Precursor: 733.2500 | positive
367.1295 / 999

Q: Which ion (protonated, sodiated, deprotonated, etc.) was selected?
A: [2M+H]+
Q: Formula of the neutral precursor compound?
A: C20H18N2O5
Q: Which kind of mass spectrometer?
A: Bruker timsTOF Pro 2
Q: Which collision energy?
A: 20 eV
Q: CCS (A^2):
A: 252.8
